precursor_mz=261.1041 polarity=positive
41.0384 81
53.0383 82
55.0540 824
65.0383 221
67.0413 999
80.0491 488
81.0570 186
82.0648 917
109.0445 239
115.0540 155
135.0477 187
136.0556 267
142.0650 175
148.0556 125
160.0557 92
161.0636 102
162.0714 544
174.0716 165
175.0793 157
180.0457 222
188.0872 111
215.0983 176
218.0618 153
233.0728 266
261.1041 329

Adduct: [M+H]+
Formula: C14H13FN2O2
Fragments: 233.0728 C12H10FN2O2+; 218.0618 C12H9FNO2+; 215.0983 C13H12FN2+; 160.0557 C10H7FN+; 109.0445 C7H6F+; 41.0384 C3H5+
Neutral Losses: C2H4 (ethylene) to 233.0728; CH2O2 (formic acid (or H2O + CO)) to 215.0983
Smiles: Cc1cc(F)c(C(=O)O)cc1-n1cnc(C2CC2)c1
Instrument: Orbitrap ID-X
Collision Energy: NCE 60
